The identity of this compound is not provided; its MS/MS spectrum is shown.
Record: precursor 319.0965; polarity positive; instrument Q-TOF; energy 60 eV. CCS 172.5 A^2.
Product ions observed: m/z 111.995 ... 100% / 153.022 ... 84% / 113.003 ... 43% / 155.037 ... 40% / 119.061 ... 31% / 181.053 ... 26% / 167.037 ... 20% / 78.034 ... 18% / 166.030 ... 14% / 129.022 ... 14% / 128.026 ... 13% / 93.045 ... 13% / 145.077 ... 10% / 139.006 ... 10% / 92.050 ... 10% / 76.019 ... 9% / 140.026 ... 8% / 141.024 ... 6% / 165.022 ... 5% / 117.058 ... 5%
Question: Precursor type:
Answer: [M+H]+
Question: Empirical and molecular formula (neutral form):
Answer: C15H15ClN4O2
Question: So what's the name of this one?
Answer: 6-[4-(3-chloropyridin-2-yl)piperazin-1-yl]pyridine-2-carboxylic acid
Question: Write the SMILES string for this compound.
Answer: O=C(O)c1cccc(N2CCN(c3ncccc3Cl)CC2)n1
